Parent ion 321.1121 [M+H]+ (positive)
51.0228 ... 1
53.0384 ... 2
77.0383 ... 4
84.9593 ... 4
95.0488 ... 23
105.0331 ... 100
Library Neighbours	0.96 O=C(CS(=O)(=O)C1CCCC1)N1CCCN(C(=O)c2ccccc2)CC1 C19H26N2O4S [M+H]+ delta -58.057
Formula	C20H16O4
Diagnostic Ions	105.0331 = benzoyl, 77.0383 = phenyl
Smiles	O=C(Oc1ccc2c3c(c(=O)oc2c1)CCCC3)c1ccccc1
Instrument	Orbitrap ID-X
Collision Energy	NCE 60
